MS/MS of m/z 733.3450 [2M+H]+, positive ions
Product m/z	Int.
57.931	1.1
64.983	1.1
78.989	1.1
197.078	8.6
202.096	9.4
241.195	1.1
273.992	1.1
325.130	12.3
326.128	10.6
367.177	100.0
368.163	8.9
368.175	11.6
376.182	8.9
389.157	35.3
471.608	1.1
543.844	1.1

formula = C20H22N4O3
smiles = Cc1nc2c(cnn2C(C)C)cc1C(=O)NCC(C(=O)O)c1ccccc1
name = 3-{[6-methyl-1-(propan-2-yl)-1H-pyrazolo[3,4-b]pyridin-5-yl]formamido}-2-phenylpropanoic acid
instrument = Bruker timsTOF Pro 2
collision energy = 20/40/60 eV combined
ccs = 267.2
